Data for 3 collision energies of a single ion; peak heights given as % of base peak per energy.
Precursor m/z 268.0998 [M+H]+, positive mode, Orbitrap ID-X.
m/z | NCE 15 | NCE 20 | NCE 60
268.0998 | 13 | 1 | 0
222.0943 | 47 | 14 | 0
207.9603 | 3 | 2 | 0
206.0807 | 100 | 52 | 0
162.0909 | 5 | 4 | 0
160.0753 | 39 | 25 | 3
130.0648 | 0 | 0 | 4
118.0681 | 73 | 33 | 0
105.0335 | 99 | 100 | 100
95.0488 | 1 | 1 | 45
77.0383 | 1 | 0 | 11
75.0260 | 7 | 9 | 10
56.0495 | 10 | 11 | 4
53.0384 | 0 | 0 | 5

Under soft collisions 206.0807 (C11H12NO3+) leads; under hard collisions 105.0335 (C7H5O+) leads.
fragments	222.0943 C12H16NOS+, 206.0807 C11H12NO3+, 160.0753 C10H10NO+, 118.0681 C5H12NS+, 105.0335 C7H5O+, 77.0383 C6H5+, 75.0260 C3H7S+, 56.0495 C3H6N+
formula	C13H17NO3S
smiles	CCSCCC(NC(=O)c1ccccc1)C(=O)O
